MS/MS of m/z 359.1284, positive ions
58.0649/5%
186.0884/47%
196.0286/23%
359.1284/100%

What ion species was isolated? [M+Na]+
Candidate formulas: C16H18F2N4O2 (-1.8 ppm), C15H22F2O6 (+2.2 ppm), C10H23ClF2N4O4 (+4.7 ppm); 29 CHNOPSFCl formulas within 5 ppm
What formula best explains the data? C16H18F2N4O2
Groups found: urea; benzene ring; pyrazole
Molecular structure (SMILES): CC1COc2ccccc2CN1C(=O)Nc1ccn(CC(F)F)n1
Instrument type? Orbitrap ID-X
Which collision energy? NCE 20/30/60 merged
